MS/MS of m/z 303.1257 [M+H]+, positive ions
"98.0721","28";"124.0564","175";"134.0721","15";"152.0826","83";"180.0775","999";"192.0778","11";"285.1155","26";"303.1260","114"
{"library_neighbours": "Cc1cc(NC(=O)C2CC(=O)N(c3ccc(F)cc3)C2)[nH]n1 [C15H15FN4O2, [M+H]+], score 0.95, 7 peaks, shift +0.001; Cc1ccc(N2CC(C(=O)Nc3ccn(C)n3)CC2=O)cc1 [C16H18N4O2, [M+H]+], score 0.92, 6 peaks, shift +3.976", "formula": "C15H15FN4O2", "precursor_ion": "C15H16FN4O2+", "rdbe": "10", "smiles": "Cn1ccc(NC(=O)C2CC(=O)N(c3ccccc3F)C2)n1", "instrument": "Bruker timsTOF Pro 2", "collision_energy": "20 eV", "ccs": "169.3"}
